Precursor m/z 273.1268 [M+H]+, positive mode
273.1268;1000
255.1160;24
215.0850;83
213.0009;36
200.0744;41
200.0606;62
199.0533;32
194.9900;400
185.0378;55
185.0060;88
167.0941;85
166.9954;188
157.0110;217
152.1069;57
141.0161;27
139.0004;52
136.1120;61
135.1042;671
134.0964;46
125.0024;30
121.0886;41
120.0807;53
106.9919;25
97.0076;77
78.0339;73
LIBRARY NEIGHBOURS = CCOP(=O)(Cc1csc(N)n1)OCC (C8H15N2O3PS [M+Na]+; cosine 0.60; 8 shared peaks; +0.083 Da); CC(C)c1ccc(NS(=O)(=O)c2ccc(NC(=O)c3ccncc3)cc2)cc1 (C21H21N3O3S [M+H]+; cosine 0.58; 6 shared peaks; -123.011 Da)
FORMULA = C12H20N2O3S
FRAGMENTS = 215.0850 C9H15N2O2S+; 200.0606 C8H12N2O2S+; 185.0378 C7H9N2O2S+; 136.1120 C9H14N+; 135.1042 C9H13N+; 134.0964 C9H12N+; 120.0807 C8H10N+; 78.0339 C5H4N+
GROUPS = alcohol; sulfonamide; pyridine
SMILES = CC(O)CNS(=O)(=O)c1ccc(C(C)(C)C)nc1
INSTRUMENT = Orbitrap ID-X
COLLISION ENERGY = merged NCE 20/45/60
